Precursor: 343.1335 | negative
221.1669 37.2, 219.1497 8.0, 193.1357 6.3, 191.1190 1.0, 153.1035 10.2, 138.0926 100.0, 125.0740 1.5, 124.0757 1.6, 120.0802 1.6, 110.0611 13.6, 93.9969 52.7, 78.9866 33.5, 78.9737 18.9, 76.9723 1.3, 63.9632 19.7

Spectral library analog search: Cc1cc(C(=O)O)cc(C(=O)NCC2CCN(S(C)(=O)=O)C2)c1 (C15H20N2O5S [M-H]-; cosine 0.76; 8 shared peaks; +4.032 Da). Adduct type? [M-H]-. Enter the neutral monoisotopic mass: 344.1406. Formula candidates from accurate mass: C15H24N2O5S (+0.5 ppm), C14H26ClFO6 (+1.7 ppm), C16H25O6P (+5.5 ppm), C21H17FN4 (-8.6 ppm); 70 CHNOPSFCl formulas within 10 ppm. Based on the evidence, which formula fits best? C15H24N2O5S. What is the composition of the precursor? C15H23N2O5S-. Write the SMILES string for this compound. CS(=O)(=O)N1CCC(CNC(=O)C2(C(=O)O)CC3(CCC3)C2)C1. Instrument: Bruker timsTOF Pro 2. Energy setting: 60 eV. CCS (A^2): 178.9.
